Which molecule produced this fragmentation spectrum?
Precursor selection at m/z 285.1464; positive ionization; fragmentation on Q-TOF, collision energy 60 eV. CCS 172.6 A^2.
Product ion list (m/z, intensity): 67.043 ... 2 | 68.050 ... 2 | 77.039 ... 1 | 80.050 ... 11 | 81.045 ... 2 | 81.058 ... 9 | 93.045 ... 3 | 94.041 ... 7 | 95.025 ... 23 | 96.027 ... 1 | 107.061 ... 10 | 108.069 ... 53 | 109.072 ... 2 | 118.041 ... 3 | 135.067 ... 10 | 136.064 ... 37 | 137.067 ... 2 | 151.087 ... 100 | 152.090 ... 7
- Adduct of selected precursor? [M+H]+
- Theoretical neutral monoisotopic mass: 284.1386
- Propose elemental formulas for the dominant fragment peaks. 151.087 C8H11N2O+, 108.069 C6H8N2+, 95.025 C4H3N2O+
- Which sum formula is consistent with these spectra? C14H16N6O
- Degrees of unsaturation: 10
- What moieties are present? amide, pyrazole, pyrimidine
- Which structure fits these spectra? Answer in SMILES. CC(C)(C)c1cc(C(=O)Nc2ccnc3ccnn23)[nH]n1
